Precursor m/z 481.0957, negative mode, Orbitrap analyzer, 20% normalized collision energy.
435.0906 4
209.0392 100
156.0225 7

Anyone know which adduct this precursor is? [M+HCOO]-. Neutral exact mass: 436.0972. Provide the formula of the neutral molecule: C19H21ClN4O4S. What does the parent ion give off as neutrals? CH2O2 (formic acid from the adduct) to 435.0906. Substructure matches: methoxy; aniline nitrogen; sulfonamide; urea; benzene ring; aryl chloride. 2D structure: COc1ccc(Cl)cc1NC(=O)NCCN1c2ccccc2N(C2CC2)S1(=O)=O.
